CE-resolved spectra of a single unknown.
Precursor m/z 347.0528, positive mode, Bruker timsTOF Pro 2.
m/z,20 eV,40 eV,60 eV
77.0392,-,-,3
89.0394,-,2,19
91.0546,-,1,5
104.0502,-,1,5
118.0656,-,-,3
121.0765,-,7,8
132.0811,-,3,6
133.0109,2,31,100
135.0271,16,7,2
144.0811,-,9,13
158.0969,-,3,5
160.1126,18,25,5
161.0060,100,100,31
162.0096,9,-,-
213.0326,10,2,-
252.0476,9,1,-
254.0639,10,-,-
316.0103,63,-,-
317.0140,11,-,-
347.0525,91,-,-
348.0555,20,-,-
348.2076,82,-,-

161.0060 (C9H5OS+) rules the low-energy spectrum, and 133.0109 (C8H5S+) rules the high-energy one.
- Ionization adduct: [M+H]+
- Fragment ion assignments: 316.0103 C15H10NO3S2+, 254.0639 C15H12NOS+, 161.0060 C9H5OS+, 135.0271 C8H7S+, 133.0109 C8H5S+
- What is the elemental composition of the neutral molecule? C16H14N2O3S2
- SMILES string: CNS(=O)(=O)c1ccc(NC(=O)c2ccc3sccc3c2)cc1
- Name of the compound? N-[4-(methylsulfamoyl)phenyl]-1-benzothiophene-5-carboxamide
